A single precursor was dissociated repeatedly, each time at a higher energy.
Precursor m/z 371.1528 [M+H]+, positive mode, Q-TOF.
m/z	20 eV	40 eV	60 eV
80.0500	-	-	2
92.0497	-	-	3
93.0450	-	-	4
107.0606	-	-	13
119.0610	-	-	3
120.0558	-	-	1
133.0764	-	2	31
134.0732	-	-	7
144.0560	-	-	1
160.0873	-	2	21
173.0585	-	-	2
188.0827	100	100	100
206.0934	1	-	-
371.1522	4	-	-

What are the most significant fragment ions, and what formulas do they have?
160.0873 C9H10N3+
Which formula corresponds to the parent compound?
C19H19FN4O3
What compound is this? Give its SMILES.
c1cc(F)ccc1C(CNC(=O)c1c(C)nn2c(C)cc(C)nc12)C(=O)O
